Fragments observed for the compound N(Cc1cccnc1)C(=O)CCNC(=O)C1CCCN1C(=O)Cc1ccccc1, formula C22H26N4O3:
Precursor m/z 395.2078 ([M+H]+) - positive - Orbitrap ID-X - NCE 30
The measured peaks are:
70.065:999 84.080:29 109.076:29 169.097:21 180.113:74 188.107:834 216.102:158 277.166:126
